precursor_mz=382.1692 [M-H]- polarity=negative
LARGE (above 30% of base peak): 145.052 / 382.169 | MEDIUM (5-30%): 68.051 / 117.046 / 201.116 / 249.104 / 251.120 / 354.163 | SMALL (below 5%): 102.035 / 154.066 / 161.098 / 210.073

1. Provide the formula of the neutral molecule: C20H22FN5O2
2. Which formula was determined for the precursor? C20H21FN5O2-
3. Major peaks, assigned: 145.052 C7H5N4-; 68.051 C4H6N-
4. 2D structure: COCc1cc(F)ccc1NC(=O)C(C(C)C)n1nnc(-c2ccccc2)n1
5. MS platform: Bruker timsTOF Pro 2
6. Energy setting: 20 eV
7. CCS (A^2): 193.8
